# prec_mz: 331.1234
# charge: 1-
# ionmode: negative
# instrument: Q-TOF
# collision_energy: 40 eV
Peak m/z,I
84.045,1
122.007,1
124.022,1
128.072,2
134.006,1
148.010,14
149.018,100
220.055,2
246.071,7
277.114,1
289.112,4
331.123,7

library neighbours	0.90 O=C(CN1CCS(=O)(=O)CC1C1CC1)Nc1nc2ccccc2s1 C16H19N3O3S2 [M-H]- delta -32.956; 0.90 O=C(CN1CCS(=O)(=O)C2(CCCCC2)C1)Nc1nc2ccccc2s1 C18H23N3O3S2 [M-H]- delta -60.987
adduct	[M-H]-
candidate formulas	C16H20N4O2S (-0.1 ppm), C15H24O6S (+4.0 ppm), C18H21ClN2O2 (+4.6 ppm); 62 CHNOPSFCl formulas within 10 ppm
formula	C16H20N4O2S
fragments	246.071 C12H12N3OS-; 149.018 C7H5N2S-; 148.010 C7H4N2S-
groups	amide, lactam, tertiary amine, benzene ring, thiazole
smiles	c1ccc2nc(NC(=O)C(C)N3CCC(=O)N(C)CC3)sc2c1
